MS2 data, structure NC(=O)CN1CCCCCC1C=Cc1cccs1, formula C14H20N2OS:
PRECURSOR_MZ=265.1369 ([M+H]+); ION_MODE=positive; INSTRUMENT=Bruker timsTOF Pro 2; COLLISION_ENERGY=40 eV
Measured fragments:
m/z: 77.0386 79.0544 91.0541 97.0110 111.0258 115.0548 122.0970 123.0267 147.0267 148.0342 149.0407 161.0423
Intensity: 8 19 9 100 14 10 9 57 12 11 7 7
